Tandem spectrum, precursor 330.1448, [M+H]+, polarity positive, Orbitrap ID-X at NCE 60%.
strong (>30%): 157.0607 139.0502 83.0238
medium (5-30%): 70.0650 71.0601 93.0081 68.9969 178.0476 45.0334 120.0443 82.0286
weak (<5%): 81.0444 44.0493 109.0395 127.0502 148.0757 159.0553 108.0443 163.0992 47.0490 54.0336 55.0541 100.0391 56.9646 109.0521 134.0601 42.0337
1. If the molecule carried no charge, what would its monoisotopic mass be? 329.1376
2. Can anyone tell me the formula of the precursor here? C17H20N3O4+
3. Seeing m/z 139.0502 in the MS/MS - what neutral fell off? C11H13NO2
4. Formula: C17H19N3O4
5. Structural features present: amide, methoxy, benzene ring, pyrimidine
6. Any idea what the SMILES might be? CCC1CN(C(=O)c2nc(OC)cc(OC)n2)c2ccccc2O1
